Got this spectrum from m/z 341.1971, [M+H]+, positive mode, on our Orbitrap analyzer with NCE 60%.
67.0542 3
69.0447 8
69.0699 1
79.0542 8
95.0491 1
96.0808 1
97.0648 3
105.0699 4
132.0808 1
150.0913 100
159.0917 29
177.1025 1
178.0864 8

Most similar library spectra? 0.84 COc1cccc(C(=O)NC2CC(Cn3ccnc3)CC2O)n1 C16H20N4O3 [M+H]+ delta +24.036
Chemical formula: C19H24N4O2
Identify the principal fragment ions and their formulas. 159.0917 C10H11N2+; 150.0913 C9H12NO+; 79.0542 C6H7+
Interpret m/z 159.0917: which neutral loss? C9H14N2O2
Top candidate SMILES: O=C(NC1CC(Cn2ccnc2)CC1O)c1cc2c(cn1)CCCC2
